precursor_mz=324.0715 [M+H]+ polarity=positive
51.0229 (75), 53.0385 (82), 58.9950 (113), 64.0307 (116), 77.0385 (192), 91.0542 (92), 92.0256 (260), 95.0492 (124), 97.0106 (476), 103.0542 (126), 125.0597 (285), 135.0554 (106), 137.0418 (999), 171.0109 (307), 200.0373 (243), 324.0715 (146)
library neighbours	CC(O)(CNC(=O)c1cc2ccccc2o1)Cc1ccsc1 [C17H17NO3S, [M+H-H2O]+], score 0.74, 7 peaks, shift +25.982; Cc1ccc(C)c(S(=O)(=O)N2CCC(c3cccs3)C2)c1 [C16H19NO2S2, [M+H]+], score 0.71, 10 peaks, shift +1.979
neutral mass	323.0650
candidate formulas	C14H13NO8 (+0.3 ppm), C16H10FN5S (+0.4 ppm), C14H12F2N3O2P (+2.2 ppm), C15H17NO3S2 (-2.4 ppm), C8H14FN7O2S2 (+2.4 ppm); 33 CHNOPSFCl formulas within 5 ppm
formula	C15H17NO3S2
fragments	171.0109 C7H7O3S+; 137.0418 C8H9S+; 97.0106 C5H5S+
groups	methoxy, sulfonamide, benzene ring, pyrrolidine, thiophene
smiles	COc1cccc(S(=O)(=O)N2CCC(c3cccs3)C2)c1
instrument	Orbitrap ID-X, MSn scans merged into one pseudo-MS2
collision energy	NCE 20/30/40/60 merged
